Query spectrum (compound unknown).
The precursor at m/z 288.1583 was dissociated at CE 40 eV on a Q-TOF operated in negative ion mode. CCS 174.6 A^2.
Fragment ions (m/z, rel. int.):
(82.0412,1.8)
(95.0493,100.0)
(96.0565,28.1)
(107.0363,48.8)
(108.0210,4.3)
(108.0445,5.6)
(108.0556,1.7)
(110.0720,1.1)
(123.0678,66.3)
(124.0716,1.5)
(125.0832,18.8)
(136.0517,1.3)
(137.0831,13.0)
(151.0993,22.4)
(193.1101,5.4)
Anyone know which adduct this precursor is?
[M-H]-
Molecular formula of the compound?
C13H19N7O
Best-matching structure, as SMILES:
CCn1cc(NC(=O)C2Cn3c(C)nnc3CN2C)cn1
